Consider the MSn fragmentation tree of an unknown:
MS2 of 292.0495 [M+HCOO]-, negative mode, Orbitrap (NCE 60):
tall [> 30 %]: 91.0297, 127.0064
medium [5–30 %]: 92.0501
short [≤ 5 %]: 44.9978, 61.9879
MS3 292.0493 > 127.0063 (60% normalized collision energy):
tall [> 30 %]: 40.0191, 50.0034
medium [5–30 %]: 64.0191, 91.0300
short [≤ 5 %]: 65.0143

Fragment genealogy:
C13H11ClN3O3- -(C8H7NO3)-> C5H4ClN2-
Question: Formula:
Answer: C12H10ClN3O
Question: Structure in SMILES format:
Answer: O=C(Nc1ccccc1)Nc1ccnc(Cl)c1
Question: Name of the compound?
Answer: Forchlorfenuron
